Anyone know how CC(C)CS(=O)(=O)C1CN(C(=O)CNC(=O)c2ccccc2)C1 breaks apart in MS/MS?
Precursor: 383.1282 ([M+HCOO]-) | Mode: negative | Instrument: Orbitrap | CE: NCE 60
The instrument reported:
Intense [over 30%]: 63.962 [O2S-],44.998,121.032 [C4H9O2S-] | Moderate [5 to 30%]: 64.970 [HO2S-] | Faint [up to 5%]: 41.998 [CNO-],160.040 [C9H6NO2-],119.004 [C3H5NO2S-]
